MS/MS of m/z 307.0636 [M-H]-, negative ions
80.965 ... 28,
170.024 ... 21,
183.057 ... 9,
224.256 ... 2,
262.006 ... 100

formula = C10H17ClN4O3S
fragments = 262.006 C8H9ClN3O3S-
smiles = c1c(Cl)cn(C)c1C(=O)NCCNS(=O)(=O)N(C)C
instrument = Bruker timsTOF Pro 2
collision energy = 20 eV
ccs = 186.8
